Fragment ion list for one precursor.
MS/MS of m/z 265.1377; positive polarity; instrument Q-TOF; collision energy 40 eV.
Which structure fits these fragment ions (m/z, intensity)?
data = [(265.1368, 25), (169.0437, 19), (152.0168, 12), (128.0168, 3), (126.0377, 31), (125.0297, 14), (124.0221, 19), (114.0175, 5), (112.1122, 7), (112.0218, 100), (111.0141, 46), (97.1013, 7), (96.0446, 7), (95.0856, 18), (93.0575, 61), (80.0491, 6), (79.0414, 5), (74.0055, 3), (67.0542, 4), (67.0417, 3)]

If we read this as [M+H]+, the neutral should be 265.1377 - 1.0073 = 264.1304 Da.
Accurate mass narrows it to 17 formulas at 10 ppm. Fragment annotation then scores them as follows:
C11H21FN2O2S -1.3 ppm, 85%
C14H20N2OS +3.0 ppm, 99%
C7H17FN8S +8.8 ppm, 87%
Note: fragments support C14H20N2OS best. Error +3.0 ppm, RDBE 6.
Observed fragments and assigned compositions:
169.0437 C7H9N2OS+, loss of C7H12
126.0377 C6H8NS+, loss of C8H13NO
124.0221 C6H6NS+, loss of C8H15NO
112.0218 C5H6NS+, loss of C9H15NO
111.0141 C5H5NS+, loss of C9H16NO
95.0856 C7H11+, loss of C7H10N2OS
93.0575 C6H7N+, loss of C8H14NOS
Our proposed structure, O=C(CSc1ccncc1)NC1CCCCCC1, matches the formula C14H20N2OS.
